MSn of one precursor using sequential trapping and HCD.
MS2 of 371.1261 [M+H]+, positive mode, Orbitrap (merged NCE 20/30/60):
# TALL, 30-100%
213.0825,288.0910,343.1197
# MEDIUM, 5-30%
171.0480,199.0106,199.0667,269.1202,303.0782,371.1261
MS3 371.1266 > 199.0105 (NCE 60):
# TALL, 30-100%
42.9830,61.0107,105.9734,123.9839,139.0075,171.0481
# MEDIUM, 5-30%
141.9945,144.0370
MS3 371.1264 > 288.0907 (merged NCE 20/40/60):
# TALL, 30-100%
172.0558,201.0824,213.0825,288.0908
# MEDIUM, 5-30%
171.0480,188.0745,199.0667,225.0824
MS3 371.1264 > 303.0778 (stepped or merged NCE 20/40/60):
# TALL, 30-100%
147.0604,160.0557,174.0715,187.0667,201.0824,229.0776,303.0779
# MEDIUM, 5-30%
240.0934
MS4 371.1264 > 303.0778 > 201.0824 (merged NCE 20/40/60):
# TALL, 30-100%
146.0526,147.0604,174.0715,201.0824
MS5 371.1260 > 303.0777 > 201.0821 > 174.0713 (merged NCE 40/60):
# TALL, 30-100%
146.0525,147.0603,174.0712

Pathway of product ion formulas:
C17H16FN6O3+ -(CH8O3)-> C16H8FN6+
Molecular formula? C17H15FN6O3
Can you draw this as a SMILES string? Cn1nnc(-c2ccc(-c3ccc(N4CC(CO)OC4=O)cc3F)cn2)n1
Molecule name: Tedizolid
